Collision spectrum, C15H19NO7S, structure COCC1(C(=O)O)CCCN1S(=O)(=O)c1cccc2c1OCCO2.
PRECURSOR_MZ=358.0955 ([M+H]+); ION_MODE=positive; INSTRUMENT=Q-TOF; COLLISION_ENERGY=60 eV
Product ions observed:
77.0385|5 <C6H5+>, 79.0175|6 <C5H3O+>, 79.0537|3 <C6H7+>, 80.0492|4 <C5H6N+>, 82.0649|17 <C5H8N+>, 107.0130|100 <C6H3O2+>, 114.0914|14 <C6H12NO+>, 135.0448|7 <C8H7O2+>
CCS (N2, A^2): 166.9
